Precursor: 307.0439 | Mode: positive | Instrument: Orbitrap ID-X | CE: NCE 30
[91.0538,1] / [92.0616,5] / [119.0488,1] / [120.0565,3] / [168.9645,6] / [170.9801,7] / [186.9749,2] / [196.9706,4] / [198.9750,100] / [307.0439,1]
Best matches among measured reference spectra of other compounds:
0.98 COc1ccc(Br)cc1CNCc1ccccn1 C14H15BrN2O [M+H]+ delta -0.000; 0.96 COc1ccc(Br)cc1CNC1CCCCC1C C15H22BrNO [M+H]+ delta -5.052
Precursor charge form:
[M+H]+
Computed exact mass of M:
306.0368
Provide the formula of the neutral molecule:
C14H15BrN2O
Annotate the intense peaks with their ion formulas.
198.9750 C8H8BrO+; 170.9801 C7H8Br+; 168.9645 C7H6Br+
Inferred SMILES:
COc1ccc(Br)cc1CNCc1ccncc1
